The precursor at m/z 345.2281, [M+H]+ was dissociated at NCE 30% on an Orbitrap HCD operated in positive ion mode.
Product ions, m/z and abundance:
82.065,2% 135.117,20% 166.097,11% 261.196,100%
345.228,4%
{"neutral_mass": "344.2212", "formula": "C19H28N4O2", "fragments": "261.196 C16H25N2O+; 166.097 C8H12N3O+; 135.117 C10H15+", "groups": "amide; tertiary amine; pyrrolidine", "smiles": "Cc1nc(C2CCCN2CC(=O)NC2C3CC4CC(C3)CC2C4)no1"}
